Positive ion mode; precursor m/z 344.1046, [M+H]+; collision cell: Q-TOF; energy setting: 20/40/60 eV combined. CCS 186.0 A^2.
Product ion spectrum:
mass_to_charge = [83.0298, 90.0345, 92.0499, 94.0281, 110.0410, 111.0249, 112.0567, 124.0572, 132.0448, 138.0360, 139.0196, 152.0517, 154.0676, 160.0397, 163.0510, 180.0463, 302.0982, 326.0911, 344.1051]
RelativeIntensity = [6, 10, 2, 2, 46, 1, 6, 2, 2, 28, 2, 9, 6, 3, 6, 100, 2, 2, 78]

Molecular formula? C17H14FN3O4. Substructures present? amide; benzene ring; aryl fluoride. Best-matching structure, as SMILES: CC(=O)Nc1cc(C(=O)Nc2ccc3c(c2)oc(=O)n3C)ccc1F.
